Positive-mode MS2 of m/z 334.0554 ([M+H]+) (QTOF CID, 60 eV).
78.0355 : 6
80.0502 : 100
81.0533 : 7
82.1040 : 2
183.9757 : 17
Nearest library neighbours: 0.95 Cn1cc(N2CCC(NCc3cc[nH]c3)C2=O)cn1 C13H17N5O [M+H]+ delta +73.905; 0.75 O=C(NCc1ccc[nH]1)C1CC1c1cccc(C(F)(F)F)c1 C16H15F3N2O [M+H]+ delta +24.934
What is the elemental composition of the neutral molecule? C15H16BrN3O
Can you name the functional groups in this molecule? lactam, tertiary amine, benzene ring, piperazine, aryl bromide
Resolved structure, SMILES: O=C1NCCN(Cc2cc[nH]c2)C1c1ccccc1Br
